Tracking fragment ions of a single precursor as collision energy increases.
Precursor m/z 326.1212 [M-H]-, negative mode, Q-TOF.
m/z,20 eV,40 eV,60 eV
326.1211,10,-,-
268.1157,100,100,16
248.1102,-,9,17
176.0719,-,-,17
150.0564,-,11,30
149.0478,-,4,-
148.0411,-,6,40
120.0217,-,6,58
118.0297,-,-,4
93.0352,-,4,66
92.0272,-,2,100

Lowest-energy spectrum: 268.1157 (C14H16F2NO2-) on top. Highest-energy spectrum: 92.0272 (C6H4O-) on top.
Exercise: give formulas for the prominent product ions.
268.1157 C14H16F2NO2-; 176.0719 C10H10NO2-; 150.0564 C8H8NO2-; 120.0217 C7H4O2-; 93.0352 C6H5O-; 92.0272 C6H4O-
Molecular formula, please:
C16H19F2NO4
Translate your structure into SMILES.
CN(C(=O)c1ccc(OCC(=O)O)cc1)C1CCC(F)(F)CC1
